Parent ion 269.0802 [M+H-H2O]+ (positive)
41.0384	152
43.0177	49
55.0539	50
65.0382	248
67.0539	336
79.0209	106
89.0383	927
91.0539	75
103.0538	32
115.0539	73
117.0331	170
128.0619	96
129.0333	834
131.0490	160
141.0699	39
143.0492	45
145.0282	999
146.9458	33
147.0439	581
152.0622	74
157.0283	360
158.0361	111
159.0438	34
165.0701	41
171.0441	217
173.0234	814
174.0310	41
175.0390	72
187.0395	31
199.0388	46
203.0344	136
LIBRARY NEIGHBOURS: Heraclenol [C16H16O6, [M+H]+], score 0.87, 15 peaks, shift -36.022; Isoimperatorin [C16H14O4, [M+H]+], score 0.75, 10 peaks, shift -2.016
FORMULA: C16H14O5
FRAGMENTS: 173.0234 C10H5O3+, 171.0441 C11H7O2+, 157.0283 C10H5O2+, 67.0539 C5H7+, 65.0382 C5H5+
RDBE: 10
NP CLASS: Shikimates and Phenylpropanoids > Coumarins > Furocoumarins
GROUPS: benzene ring; furan; epoxide
SMILES: CC1(C)OC1COc1c2occc2cc2ccc(=O)oc12
NAME: Heraclenin
INSTRUMENT: Orbitrap ID-X
COLLISION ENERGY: NCE 60%
